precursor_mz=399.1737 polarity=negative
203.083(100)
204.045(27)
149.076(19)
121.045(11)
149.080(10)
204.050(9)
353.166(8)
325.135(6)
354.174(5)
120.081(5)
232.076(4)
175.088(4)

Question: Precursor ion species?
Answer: [M+HCOO]-
Question: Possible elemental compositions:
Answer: C8H22F4N8O3 (+1.1 ppm), C21H26N2OS (-3.1 ppm), C21H23FN2O2 (+3.2 ppm), C16H26N4O3S (+8.3 ppm); 48 CHNOPSFCl formulas within 10 ppm
Question: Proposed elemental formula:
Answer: C21H23FN2O2
Question: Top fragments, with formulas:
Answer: 353.166 C21H22FN2O2-, 203.083 C11H11N2O2-, 149.076 C10H10F-, 121.045 C8H6F-, 120.081 C8H10N-
Question: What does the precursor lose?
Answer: CH2O2 (formic acid from the adduct) to 353.166
Question: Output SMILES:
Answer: Cc1cccc(C)c1NC(=O)CNC(=O)C1(c2cccc(F)c2)CCC1
Question: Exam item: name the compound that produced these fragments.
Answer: N-(2,6-dimethylphenyl)-2-{[1-(3-fluorophenyl)cyclobutyl]formamido}acetamide
Question: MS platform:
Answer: Bruker timsTOF Pro 2
Question: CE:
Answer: 40 eV
Question: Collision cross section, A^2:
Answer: 193.0
